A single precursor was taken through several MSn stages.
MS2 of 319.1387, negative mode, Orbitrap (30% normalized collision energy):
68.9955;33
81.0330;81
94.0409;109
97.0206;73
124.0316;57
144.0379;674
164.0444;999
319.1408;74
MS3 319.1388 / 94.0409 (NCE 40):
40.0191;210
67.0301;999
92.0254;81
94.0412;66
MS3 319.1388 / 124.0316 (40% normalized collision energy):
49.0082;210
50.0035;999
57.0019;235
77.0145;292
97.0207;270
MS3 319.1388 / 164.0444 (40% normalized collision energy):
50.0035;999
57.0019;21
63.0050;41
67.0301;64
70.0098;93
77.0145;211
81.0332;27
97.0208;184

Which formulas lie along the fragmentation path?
C13H18F3N4O2-, minus C9H14F3NO2 gives C4H4N3-
C13H18F3N4O2-, minus C8H15F2NO2 gives C5H3FN3-
C13H18F3N4O2-, minus C8H13NO2 gives C5H5F3N3-
1. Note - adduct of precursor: [M-H]-
2. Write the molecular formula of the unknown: C13H19F3N4O2
3. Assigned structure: CC1(C)CC(NC(=O)Nc2cnn(CC(F)(F)F)c2)CCO1
